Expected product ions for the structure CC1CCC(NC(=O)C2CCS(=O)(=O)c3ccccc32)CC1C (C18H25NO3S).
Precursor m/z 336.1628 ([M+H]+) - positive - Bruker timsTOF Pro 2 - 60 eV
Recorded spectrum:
Peak: 91.0548 / 37 [C7H7+], Peak: 102.0470 / 2 [C8H6+], Peak: 109.0113 / 2 [C6H5S+], Peak: 115.0551 / 56 [C9H7+], Peak: 116.0629 / 100 [C9H8+], Peak: 134.0196 / 30 [C8H6S+], Peak: 135.0273 / 38 [C8H7S+], Peak: 151.0222 / 14 [C8H7OS+], Peak: 163.0220 / 6 [C9H7OS+], Peak: 181.0329 / 4 [C9H9O2S+]
